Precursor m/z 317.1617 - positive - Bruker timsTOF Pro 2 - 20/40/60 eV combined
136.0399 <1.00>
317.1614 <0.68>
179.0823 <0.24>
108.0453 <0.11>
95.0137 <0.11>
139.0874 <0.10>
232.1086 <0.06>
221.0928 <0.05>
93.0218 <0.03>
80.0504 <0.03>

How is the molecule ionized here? [M+H]+. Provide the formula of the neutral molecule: C16H20N4O3. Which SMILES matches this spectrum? COc1ccc(C(=O)N2CCOCC2c2c(C)n[nH]c2C)cn1. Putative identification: 3-(3,5-dimethyl-1H-pyrazol-4-yl)-4-(6-methoxypyridine-3-carbonyl)morpholine.
